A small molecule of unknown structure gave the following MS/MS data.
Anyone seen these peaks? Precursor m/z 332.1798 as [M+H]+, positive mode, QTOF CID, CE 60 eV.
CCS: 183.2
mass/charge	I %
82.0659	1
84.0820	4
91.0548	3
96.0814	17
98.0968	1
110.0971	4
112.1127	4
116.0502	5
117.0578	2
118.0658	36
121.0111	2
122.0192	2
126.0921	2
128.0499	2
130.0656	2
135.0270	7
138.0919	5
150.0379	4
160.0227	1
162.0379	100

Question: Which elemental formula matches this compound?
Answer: C18H25N3OS
Question: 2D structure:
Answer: C(C)NC(=O)CC1CCCCN1Cc1nc2cc(C)ccc2s1
